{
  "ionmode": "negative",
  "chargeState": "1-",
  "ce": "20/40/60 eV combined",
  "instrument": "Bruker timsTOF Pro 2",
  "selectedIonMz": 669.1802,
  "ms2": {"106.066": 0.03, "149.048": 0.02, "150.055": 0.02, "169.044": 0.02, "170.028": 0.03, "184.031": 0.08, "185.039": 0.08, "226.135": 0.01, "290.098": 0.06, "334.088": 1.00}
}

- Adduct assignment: [2M-H]-
- What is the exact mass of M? 335.0940
- Which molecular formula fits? C15H17N3O4S
- Structure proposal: CN(c1ccc(C(=O)O)cc1)S(=O)(=O)c1cnc2n1CCCC2
